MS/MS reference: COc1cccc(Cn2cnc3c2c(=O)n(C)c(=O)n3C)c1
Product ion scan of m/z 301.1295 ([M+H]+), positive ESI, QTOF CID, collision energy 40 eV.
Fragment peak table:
- (77.039, 0.06)
- (91.055, 0.22)
- (121.065, 1.00)
Collision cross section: 170.8
